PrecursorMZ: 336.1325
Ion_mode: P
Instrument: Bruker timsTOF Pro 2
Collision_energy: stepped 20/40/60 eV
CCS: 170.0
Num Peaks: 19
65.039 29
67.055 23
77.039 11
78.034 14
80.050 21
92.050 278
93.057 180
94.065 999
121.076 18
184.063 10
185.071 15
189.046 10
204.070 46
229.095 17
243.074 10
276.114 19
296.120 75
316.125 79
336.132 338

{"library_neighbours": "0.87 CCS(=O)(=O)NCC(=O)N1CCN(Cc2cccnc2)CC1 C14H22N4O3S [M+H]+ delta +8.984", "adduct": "[M+H]+", "formula": "C17H16F3N3O", "smiles": "O=C1NCCN(Cc2cccnc2)C1c1ccccc1C(F)(F)F"}
